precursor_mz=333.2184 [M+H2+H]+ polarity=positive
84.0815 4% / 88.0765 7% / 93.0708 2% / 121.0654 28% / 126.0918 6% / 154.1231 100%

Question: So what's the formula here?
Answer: C17H23FN6
Question: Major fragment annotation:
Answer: 154.1231 C7H14N4+, 84.0815 C5H10N+
Question: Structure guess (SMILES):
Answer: C1CC1c1nccc(NCC2CC(F)CN2Cc2ccnn2C)n1
Question: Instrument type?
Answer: Bruker timsTOF Pro 2
Question: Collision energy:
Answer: 40 eV
Question: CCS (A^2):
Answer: 184.0
